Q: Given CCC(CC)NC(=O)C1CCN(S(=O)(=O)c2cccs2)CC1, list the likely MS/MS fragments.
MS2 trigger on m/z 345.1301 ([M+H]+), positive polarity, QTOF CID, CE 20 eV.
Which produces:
345.131 / 100%; 258.026 / 98%; 230.031 / 91%; 175.984 / 23%; 261.127 / 22%; 88.112 / 19%
